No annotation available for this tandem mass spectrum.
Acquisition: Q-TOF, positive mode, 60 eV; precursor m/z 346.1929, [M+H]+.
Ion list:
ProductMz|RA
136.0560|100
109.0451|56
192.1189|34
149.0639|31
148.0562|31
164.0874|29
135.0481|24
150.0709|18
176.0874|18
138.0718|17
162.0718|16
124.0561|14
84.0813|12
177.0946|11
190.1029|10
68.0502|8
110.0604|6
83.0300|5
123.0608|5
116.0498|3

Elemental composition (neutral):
C19H24FN3O2
Predicted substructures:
amide, aniline nitrogen, benzene ring, piperidine, aryl fluoride
Q: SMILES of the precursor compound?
Cc1cc(F)ccc1N1CCCC(NC(=O)Cc2c(C)noc2C)C1
